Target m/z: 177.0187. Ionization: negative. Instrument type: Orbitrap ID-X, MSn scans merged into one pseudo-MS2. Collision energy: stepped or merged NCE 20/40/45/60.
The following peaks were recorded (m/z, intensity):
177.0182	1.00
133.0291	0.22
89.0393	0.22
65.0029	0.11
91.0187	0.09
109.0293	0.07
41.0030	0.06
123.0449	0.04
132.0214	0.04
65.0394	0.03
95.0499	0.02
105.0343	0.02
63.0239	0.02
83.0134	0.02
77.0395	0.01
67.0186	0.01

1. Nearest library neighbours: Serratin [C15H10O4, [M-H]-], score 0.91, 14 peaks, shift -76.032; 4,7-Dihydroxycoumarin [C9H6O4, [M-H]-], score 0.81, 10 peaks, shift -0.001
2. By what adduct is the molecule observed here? [M-H]-
3. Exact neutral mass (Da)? 178.0266
4. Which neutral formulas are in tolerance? C4H7ClN4O2 (+1.3 ppm), C7H8F2OS (-2.3 ppm), C9H6O4 (-3.6 ppm), C10H7FS (+4.1 ppm)
5. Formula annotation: C9H6O4
6. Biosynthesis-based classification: Shikimates and Phenylpropanoids / Coumarins / Simple coumarins
7. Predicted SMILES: O=c1ccc2c(O)cc(O)cc2o1
8. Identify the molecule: 5,7-Dihydroxycoumarin
9. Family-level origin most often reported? Rutaceae
